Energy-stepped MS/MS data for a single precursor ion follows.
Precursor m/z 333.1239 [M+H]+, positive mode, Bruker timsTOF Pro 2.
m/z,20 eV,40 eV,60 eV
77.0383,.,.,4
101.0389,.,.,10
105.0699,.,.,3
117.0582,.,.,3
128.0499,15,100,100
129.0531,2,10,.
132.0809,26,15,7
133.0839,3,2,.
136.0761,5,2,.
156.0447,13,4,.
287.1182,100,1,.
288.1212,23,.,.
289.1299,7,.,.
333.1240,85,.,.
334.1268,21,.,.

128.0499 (C9H6N+) becomes the base peak at high energy, while 287.1182 (C19H15N2O+) holds that role at low energy.
fragments: 287.1182 C19H15N2O+, 156.0447 C10H6NO+, 132.0809 C9H10N+, 128.0499 C9H6N+, 101.0389 C8H5+
formula: C20H16N2O3
smiles: O=C(O)C1c2ccccc2CCN1C(=O)c1ccc2ccccc2n1
name: 2-(quinoline-2-carbonyl)-1,2,3,4-tetrahydroisoquinoline-1-carboxylic acid
